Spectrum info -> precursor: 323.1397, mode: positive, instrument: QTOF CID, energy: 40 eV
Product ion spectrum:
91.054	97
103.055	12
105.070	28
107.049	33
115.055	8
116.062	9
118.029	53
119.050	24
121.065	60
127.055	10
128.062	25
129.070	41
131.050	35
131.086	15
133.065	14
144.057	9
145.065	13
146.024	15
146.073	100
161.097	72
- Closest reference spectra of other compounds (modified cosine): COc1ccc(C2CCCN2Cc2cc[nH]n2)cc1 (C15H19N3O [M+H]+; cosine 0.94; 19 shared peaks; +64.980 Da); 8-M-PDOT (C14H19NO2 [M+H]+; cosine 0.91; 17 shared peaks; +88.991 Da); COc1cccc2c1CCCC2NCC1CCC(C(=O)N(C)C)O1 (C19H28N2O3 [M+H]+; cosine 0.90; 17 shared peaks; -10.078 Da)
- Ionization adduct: [M+H]+
- Monoisotopic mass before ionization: 322.1317
- Formulas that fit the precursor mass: C12H18N8OS (0.0 ppm), C19H18N2O3 (+2.1 ppm), C17H23O4P (-3.0 ppm), C10H21F3N2O6 (-8.5 ppm); 48 CHNOPSFCl formulas within 10 ppm
- Which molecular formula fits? C19H18N2O3
- Product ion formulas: 161.097 C11H13O+; 146.073 C10H10O+; 121.065 C8H9O+; 118.029 C7H4NO+; 91.054 C7H7+
- Groups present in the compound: amide; methoxy; benzene ring; pyridine; furan
- In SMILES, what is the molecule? COc1cccc(C2CC(NC(=O)c3nccc4occc34)C2)c1
